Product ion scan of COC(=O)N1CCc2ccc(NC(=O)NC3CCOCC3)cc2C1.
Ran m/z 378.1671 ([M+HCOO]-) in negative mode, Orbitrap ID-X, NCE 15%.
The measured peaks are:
ABUNDANT (30-100%)	44.9978 332.1615
LESS ABUNDANT (5-30%)	205.0980 378.1671
